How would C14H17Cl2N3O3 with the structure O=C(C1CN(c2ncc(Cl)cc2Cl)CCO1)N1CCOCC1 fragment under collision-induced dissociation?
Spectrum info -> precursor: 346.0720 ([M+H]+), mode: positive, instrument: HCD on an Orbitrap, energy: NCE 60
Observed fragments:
174.9825 92 C6H5Cl2N2+
186.9825 24 C7H5Cl2N2+
187.9904 11
188.9982 21 C7H7Cl2N2+
202.9776 31 C7H5Cl2N2O+
203.0138 78 C8H9Cl2N2+
212.9983 19 C9H7Cl2N2+
231.0089 100 C9H9Cl2N2O+
